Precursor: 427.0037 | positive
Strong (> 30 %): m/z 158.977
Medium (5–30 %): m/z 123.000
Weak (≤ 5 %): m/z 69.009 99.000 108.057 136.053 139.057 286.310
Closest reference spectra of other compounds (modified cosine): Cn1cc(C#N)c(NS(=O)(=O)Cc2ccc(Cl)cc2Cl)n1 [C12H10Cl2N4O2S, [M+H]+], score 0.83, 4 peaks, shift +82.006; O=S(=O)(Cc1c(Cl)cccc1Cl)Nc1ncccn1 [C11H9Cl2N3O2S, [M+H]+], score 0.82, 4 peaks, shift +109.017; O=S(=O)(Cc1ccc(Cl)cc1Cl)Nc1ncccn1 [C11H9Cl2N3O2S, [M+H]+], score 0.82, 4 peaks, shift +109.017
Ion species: [M+H]+
Mass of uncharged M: 425.9956
Possible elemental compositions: C13H15ClN2O8S2 (+1.4 ppm), C16H12Cl2N4O4S (+1.9 ppm), C11H5F2N10O3PS (-1.9 ppm), C14H14Cl2F2N4OS2 (+2.4 ppm), C11H18Cl2FN2O6PS (-4.7 ppm); 320 CHNOPSFCl formulas within 10 ppm
What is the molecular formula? C16H12Cl2N4O4S
How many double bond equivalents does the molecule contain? 12
Please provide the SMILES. O=C(O)CCc1nc2c(=O)[nH]c(SCc3c(Cl)cccc3Cl)nc2nc1O
MS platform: Bruker timsTOF Pro 2
CE: 60 eV
Collision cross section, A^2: 251.8
